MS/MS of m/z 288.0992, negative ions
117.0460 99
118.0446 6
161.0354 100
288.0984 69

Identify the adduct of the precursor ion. [M-H]-. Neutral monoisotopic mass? 289.1063. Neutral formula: C14H15N3O4. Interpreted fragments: 117.0460 C7H5N2-. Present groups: carboxylic acid, amide, pyridine, morpholine, pyrazole. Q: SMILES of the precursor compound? c1cccn2ncc(C(=O)N3CCOC(CC(=O)O)C3)c12. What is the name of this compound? 2-(4-{pyrazolo[1,5-a]pyridine-3-carbonyl}morpholin-2-yl)acetic acid. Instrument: Bruker timsTOF Pro 2. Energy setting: 20 eV. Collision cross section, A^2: 186.3.
